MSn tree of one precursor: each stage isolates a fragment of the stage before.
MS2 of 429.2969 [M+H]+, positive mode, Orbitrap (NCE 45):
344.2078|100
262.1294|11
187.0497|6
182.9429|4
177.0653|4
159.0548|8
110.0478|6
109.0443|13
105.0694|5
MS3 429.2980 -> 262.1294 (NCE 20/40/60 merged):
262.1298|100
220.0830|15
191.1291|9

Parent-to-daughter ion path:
C23H37N6O2+ -(C11H21N)-> C12H16N5O2+
formula	C23H36N6O2
smiles	C1CCCN(CCn2c(=O)c3c(nc4n3CC(C)CN4C3CCCCC3)n(C)c2=O)C1
